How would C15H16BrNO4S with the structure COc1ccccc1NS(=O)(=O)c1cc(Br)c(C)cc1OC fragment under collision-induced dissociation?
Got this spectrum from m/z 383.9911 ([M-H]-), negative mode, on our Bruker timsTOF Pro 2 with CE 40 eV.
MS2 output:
[
78.918;1000 <Br->
92.050;94 <C6H6N->
108.044;175 <C6H6NO->
132.047;57
184.960;104 <C7H6BrO->
196.960;123 <C8H6BrO->
198.977;355 <C8H8BrO->
246.024;76
248.923;23 <C7H6BrO3S->
260.923;35 <C8H6BrO3S->
262.939;244 <C8H8BrO3S->
273.985;711
336.946;36
]
Collision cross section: 175.1
